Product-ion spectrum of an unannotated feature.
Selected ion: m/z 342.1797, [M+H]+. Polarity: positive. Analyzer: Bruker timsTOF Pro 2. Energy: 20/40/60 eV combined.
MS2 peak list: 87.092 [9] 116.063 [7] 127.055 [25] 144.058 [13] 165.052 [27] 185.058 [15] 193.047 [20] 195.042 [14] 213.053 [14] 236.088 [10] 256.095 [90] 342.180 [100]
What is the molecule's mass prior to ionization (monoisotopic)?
341.1715
Precursor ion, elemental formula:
C17H23F3N3O+
For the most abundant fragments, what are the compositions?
256.095 C13H13F3NO+; 236.088 C13H12F2NO+; 213.053 C11H8F3O+; 195.042 C11H6F3+; 193.047 C11H7F2O+; 185.058 C10H8F3+; 87.092 C4H11N2+
Which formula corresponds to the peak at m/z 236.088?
C13H12F2NO+
Precursor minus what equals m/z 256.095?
C4H10N2
Provide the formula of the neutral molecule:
C17H22F3N3O
How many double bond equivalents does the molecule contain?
7
Functional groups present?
amide; secondary amine; tertiary amine; benzene ring; piperazine; trifluoromethyl
Best-matching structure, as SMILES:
O=C(NCCN1CCNCC1)C1CC1c1ccc(C(F)(F)F)cc1
